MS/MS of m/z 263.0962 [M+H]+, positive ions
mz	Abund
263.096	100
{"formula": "C12H14N4OS", "instrument": "Orbitrap ID-X", "collision_energy": "20% (normalized)"}
